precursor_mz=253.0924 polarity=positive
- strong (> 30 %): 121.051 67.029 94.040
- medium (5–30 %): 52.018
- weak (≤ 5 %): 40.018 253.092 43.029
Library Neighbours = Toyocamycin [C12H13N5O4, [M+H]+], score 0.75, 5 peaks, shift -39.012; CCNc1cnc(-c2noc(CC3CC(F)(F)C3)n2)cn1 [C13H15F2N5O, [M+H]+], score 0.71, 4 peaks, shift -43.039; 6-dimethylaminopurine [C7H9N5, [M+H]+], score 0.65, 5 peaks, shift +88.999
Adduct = [M+H]+
Formula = C10H12N4O4
Neutral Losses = C5H8O4 (an anhydropentose) to 121.051
Np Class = Carbohydrates > Nucleosides
Groups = alcohol; imidazole; pyrimidine
Smiles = OCC1OC(n2cnc3cncnc32)C(O)C1O
Name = Nebularine
Reported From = Phellinus igniarius, Streptomyces yokosukanensis, Streptomyces sparsogenes
Instrument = Orbitrap ID-X, MSn scans merged into one pseudo-MS2
Collision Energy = stepped or merged NCE 15/20/40/60
